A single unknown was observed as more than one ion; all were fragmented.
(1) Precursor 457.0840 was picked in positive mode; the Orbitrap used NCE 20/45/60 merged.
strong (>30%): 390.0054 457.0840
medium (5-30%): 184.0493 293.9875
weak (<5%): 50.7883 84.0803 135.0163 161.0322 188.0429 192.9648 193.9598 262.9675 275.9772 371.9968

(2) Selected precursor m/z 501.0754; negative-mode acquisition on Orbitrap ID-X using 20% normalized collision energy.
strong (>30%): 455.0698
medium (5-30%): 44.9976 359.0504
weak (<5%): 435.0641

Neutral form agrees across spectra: 456.0767 from 457.0840 as [M+H]+, 456.0772 from 501.0754 as [M+HCOO]-.
Question: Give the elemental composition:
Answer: C19H20BrF3N4O
Question: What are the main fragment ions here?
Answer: from the [M+H]+ precursor, 390.0054 C17H11BrF2N3O+, 193.9598 C8H5BrN+
Question: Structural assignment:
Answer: O=C(c1cc2n(n1)C(C(F)(F)F)CC(c1ccc(Br)cc1)N2)N1CCCCC1
